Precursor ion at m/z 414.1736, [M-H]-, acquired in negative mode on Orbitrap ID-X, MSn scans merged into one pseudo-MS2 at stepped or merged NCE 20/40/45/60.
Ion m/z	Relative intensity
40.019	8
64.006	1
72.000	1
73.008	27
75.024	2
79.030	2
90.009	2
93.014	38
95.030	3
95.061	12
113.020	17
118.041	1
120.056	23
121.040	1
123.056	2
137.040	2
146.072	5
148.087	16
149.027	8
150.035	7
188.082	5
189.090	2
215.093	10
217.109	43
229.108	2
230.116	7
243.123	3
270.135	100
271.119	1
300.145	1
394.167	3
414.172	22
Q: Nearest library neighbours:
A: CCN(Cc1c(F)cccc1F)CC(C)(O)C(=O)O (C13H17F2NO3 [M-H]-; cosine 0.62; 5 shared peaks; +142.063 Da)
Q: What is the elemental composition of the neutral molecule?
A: C21H23F2N5O2
Q: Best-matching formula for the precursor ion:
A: C21H22F2N5O2-
Q: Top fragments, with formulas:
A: 270.135 C14H16N5O-; 217.109 C11H13N4O-; 113.020 C6H3F2-; 93.014 C6H2F-; 73.008 C6H-
Q: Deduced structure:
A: Cc1nn(-c2nc(=O)c(C)c(C)[nH]2)c(C)c1CCC(=O)NCc1c(F)cccc1F
